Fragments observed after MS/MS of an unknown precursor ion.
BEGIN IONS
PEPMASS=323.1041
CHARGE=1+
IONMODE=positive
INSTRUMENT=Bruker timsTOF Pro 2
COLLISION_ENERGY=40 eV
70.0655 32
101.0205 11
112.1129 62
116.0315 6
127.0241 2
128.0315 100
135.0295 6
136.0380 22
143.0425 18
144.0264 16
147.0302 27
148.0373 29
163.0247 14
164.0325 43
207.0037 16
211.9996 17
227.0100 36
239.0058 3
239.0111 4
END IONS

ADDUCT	[M+H]+
FORMULA	C13H17F3N2O2S
SMILES	CC(C)N(C1CCC1)S(=O)(=O)c1ccc(C(F)(F)F)nc1
